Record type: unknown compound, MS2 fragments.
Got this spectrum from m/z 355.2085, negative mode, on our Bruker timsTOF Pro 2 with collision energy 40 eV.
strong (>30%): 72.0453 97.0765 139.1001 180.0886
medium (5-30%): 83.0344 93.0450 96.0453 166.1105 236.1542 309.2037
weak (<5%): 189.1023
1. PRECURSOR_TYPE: [M+HCOO]-
2. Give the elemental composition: C14H26N6O2
3. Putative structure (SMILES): CNC(=O)CC1(O)CCCN(Cc2nnnn2C(C)(C)C)C1
